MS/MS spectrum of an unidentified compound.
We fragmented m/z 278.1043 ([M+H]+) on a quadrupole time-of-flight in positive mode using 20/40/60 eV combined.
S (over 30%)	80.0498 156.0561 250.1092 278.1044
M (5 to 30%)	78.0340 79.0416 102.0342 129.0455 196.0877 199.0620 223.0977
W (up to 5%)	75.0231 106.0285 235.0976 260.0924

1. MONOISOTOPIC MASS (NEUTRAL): 277.0964
2. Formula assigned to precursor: C15H12N5O+
3. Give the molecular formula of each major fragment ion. 260.0924 C15H10N5+, 250.1092 C14H12N5+, 199.0620 C10H7N4O+, 156.0561 C9H6N3+, 80.0498 C5H6N+, 79.0416 C5H5N+, 78.0340 C5H4N+
4. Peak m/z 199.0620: C10H7N4O+
5. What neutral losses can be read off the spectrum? H2O (water) to 260.0924, CO (carbon monoxide) to 250.1092
6. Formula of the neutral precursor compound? C15H11N5O
7. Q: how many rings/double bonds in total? 13
8. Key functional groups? amide; pyridine; pyrimidine
9. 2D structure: O=C(Nc1ccc(-c2cncnc2)cn1)c1ccncc1
